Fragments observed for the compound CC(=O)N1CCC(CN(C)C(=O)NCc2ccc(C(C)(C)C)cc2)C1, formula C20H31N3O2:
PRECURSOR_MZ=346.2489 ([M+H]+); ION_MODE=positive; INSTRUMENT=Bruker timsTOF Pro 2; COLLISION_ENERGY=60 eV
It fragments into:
82.065:28 84.081:35 91.054:18 104.062:8 105.070:29 115.055:9 115.123:9 117.070:100 119.086:37 131.086:9 132.094:89 147.117:27
CCS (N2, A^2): 187.6
